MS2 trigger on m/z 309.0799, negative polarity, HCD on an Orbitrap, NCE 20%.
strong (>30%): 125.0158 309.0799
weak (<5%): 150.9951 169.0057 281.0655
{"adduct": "[M-H]-", "neutral_mass": "310.0873", "candidate_formulas": "C18H15ClN2O (-0.4 ppm), C8H13ClF2N8O (+0.9 ppm), C10H18F4O4S (+3.2 ppm), C8H15F5N4OS (-4.8 ppm); 30 CHNOPSFCl formulas within 5 ppm", "formula": "C18H15ClN2O", "precursor_ion": "C18H14ClN2O-", "fragments": "125.0158 C7H6Cl-", "groups": "amide, benzene ring, pyridine, aryl chloride", "smiles": "Cc1ccc2c(NC(=O)Cc3ccc(Cl)cc3)cccc2n1"}
